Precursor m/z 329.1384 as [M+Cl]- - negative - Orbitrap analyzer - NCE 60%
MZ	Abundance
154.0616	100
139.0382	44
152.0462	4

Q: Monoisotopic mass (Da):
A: 294.1692
Q: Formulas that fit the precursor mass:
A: C14H22N4O3 (-0.7 ppm), C14H30O2S2 (+0.9 ppm), C13H26O7 (+3.9 ppm); 7 CHNOPSFCl formulas within 5 ppm
Q: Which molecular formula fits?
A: C14H22N4O3
Q: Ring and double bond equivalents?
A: 6
Q: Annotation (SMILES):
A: COC(=O)c1cc(NC(=O)NCC2(C(C)C)CC2)n(C)n1
